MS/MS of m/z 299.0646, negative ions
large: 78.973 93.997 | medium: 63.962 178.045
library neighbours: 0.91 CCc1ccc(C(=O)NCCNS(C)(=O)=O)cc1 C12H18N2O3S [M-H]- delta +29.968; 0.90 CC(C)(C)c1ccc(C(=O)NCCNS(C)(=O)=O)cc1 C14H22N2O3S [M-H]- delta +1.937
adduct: [M-H]-
candidate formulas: C11H13F5N2S (-0.3 ppm), C12H22Cl2O2S (+0.4 ppm), C11H16N4O2S2 (+1.4 ppm); 54 CHNOPSFCl formulas within 10 ppm
formula: C11H16N4O2S2
groups: sulfonamide, thiophene, pyrimidine
smiles: Cc1nc(NCCNS(C)(=O)=O)c2c(C)csc2n1
instrument: Bruker timsTOF Pro 2
collision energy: 60 eV
ccs: 166.3
